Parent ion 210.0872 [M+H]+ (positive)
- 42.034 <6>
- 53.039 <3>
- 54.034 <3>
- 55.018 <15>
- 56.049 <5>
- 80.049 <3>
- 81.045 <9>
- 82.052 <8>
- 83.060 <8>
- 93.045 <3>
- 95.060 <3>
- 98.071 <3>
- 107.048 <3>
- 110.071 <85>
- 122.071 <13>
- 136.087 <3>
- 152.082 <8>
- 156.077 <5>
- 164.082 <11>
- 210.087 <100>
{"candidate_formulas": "C7H13F2N3S (+0.5 ppm), C9H11N3O3 (-0.6 ppm)", "formula": "C9H11N3O3", "neutral_losses": "CH2O2 (formic acid (or H2O + CO)) to 164.082", "smiles": "Cc1cc2n(n1)CCC(=O)N2CC(=O)O", "instrument": "Orbitrap ID-X, MSn scans merged into one pseudo-MS2", "collision_energy": "stepped or merged NCE 20/40/45/60"}
